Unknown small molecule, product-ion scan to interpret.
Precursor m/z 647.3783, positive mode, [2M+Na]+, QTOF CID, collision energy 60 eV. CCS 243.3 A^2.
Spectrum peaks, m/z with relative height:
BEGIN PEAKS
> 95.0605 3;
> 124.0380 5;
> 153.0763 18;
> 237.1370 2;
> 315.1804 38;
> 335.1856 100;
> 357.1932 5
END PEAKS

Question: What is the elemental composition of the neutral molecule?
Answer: C15H25FN4O2
Question: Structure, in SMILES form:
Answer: CCOCC(=O)N(C)CC1CC(F)CN1Cc1cnn(C)c1
Question: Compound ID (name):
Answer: 2-ethoxy-N-{[(2S,4S)-4-fluoro-1-[(1-methyl-1H-pyrazol-4-yl)methyl]pyrrolidin-2-yl]methyl}-N-methylacetamide
